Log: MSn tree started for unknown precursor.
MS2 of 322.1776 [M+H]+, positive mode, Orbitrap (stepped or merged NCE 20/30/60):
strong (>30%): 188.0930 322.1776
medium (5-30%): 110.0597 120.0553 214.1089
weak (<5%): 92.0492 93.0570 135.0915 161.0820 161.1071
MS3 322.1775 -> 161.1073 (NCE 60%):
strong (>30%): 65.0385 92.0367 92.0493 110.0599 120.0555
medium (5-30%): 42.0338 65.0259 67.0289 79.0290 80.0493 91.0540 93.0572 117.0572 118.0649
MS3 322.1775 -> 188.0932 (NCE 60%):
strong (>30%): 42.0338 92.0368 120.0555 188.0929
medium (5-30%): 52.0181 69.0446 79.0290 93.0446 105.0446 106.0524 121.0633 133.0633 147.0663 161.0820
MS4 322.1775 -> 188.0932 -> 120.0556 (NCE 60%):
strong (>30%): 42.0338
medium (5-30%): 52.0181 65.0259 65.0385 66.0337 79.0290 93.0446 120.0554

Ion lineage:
C17H20N7+ -(C7H7N5)-> C10H13N2+
C17H20N7+ -(C8H10N2)-> C9H10N5+ -(C3H4N2)-> C6H6N3+
1. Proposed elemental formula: C17H19N7
2. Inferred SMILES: c1ccc(CN2CCN(c3ccc(-n4cccn4)nn3)CC2)nc1
